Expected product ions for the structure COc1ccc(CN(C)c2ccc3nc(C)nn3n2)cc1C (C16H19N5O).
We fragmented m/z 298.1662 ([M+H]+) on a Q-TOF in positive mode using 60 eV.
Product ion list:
(135.081 | 1000)
(91.054 | 884)
(162.078 | 298)
(120.058 | 277)
(119.050 | 132)
(105.070 | 108)
(79.055 | 81)
CCS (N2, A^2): 177.0
